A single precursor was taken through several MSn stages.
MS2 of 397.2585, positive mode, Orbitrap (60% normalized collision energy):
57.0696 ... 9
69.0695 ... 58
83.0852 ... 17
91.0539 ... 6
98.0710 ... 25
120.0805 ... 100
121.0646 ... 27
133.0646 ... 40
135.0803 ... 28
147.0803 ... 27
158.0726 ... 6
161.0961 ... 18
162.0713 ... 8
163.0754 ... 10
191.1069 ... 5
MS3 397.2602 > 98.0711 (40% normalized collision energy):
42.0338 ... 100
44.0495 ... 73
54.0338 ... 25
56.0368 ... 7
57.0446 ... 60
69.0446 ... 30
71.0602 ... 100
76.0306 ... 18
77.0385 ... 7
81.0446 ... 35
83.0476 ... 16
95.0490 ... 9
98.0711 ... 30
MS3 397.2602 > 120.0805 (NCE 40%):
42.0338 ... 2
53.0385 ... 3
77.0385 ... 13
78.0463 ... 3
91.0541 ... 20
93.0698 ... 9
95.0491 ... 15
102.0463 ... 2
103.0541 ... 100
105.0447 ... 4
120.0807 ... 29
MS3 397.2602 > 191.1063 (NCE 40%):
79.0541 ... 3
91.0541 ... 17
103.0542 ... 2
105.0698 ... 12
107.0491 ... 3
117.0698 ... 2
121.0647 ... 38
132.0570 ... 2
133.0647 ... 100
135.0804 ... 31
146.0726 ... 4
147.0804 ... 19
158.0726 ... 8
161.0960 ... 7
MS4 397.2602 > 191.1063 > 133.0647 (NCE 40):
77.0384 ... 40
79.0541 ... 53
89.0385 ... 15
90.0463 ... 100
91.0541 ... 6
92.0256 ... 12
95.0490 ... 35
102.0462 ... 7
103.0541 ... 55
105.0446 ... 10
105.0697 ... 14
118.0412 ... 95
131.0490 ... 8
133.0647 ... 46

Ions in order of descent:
C23H33N4O2+ -(C19H25NO2)-> C4H8N3+
C23H33N4O2+ -(C15H23N3O2)-> C8H10N+
C23H33N4O2+ -(C11H18N4)-> C12H15O2+ -(C3H6O)-> C9H9O+
1. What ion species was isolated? [M+H]+
2. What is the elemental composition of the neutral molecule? C23H32N4O2
3. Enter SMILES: CC(C)C1CCC(C(=O)NC(Cc2ccccc2)C(=O)Nc2cnn(C)c2)CC1
